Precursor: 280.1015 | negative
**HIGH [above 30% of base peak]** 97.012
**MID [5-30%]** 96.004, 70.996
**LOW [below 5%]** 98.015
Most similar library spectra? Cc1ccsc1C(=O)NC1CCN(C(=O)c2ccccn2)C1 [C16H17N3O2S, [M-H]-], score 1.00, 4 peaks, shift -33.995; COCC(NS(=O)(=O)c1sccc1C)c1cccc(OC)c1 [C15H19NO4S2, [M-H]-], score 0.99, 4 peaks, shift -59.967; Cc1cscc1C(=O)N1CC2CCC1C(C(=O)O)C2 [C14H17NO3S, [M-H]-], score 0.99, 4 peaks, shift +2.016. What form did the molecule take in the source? [M-H]-. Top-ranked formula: C14H19NO3S. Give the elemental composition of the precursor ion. C14H18NO3S-. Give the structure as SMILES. Cc1cscc1C(=O)N1CCCCC1CCC(=O)O. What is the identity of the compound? 3-[1-(4-methylthiophene-3-carbonyl)piperidin-2-yl]propanoic acid. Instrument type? Bruker timsTOF Pro 2. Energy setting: 60 eV. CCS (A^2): 168.1.
